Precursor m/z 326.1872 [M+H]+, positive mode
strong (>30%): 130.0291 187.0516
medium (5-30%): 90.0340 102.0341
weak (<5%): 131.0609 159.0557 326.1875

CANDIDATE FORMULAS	C14H26F3N3S (-0.1 ppm), C19H23N3O2 (+2.8 ppm), C14H23F4N3O (+6.8 ppm), C12H20FN9O (+7.5 ppm), C9H27N9S2 (-9.7 ppm); 27 CHNOPSFCl formulas within 10 ppm
FORMULA	C19H23N3O2
RDBE	10
NAME	N-[(1R,2S)-2-cyclohexylcyclopropyl]-2-(3-methyl-1,2,4-oxadiazol-5-yl)benzamide
SMILES	Cc1noc(-c2ccccc2C(=O)NC2CC2C2CCCCC2)n1
INSTRUMENT	Bruker timsTOF Pro 2
COLLISION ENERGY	stepped 20/40/60 eV
CCS	184.1
